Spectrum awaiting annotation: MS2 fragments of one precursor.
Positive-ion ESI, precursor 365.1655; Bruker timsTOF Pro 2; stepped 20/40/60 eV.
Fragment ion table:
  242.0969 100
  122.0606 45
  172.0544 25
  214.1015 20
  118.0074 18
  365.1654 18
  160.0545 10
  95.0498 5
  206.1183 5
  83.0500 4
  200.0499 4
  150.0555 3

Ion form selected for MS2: [M+H]+. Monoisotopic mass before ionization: 364.1569. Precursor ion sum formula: C17H25N4O3S+. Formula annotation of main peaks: 242.0969 C10H16N3O2S+; 214.1015 C9H16N3OS+; 172.0544 C6H10N3OS+; 122.0606 C7H8NO+; 118.0074 C2H4N3OS+. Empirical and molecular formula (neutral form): C17H24N4O3S. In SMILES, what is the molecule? CCCn1c(O)nnc1SC(C(=O)Nc1ccc(OC)cc1)C(C)C.
